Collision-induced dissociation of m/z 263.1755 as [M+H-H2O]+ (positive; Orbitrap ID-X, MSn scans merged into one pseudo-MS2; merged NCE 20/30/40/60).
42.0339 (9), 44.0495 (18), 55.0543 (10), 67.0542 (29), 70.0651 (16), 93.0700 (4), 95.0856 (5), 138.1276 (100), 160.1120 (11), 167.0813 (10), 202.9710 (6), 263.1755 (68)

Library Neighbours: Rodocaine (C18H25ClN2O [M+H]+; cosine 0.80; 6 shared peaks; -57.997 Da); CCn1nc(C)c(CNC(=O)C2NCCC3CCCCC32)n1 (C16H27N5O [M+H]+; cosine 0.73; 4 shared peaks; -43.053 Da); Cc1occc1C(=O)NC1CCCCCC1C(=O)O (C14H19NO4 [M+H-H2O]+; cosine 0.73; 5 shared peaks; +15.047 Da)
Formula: C15H24N2O3
Fragments: 138.1276 C9H16N+, 67.0542 C5H7+, 44.0495 C2H6N+
Groups: alcohol; tertiary amine; piperidine
Smiles: CC(C)(O)C1CCN(Cc2noc3c2COCC3)CC1
